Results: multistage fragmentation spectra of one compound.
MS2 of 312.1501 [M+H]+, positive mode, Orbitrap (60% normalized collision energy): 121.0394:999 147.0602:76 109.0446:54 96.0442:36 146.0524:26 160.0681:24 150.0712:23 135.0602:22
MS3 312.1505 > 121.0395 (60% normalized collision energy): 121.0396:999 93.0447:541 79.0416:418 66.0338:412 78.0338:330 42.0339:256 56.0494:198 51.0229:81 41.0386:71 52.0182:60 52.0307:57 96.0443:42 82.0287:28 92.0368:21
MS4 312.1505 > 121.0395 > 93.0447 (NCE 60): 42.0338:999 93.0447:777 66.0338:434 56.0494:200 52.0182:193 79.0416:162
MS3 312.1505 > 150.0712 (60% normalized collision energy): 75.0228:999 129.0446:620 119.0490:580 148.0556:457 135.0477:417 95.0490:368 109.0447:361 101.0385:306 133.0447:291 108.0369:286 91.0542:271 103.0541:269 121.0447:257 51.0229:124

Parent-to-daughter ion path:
C18H19FN3O+ -(C12H14FN)-> C6H5N2O+ -(CO)-> C5H5N2+
1. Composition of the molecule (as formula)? C18H18FN3O
2. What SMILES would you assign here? O=C(Nc1ccncc1)N1CCC(=Cc2ccccc2F)CC1
